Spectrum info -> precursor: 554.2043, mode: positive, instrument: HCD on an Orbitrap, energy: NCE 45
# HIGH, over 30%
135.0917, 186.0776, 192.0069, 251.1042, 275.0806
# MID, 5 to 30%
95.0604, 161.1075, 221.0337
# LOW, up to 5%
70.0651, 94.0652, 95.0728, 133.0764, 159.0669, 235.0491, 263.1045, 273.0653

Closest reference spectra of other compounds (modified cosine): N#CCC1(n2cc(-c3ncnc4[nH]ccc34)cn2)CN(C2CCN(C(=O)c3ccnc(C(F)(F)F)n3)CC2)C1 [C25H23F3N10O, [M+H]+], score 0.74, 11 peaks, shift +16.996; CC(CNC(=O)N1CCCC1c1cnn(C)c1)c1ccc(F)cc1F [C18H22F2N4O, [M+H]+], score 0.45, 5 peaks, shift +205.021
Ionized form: [M+H]+
Enter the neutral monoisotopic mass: 553.1962
Which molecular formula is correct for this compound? C26H23F4N9O
Compound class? Pyridinecarboxylic acids and derivatives
Which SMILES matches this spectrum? N#CCC1(n2cc(-c3ncnc4[nH]ccc34)cn2)CN(C2CCN(C(=O)c3ccnc(C(F)(F)F)c3F)CC2)C1
What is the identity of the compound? Itacitinib
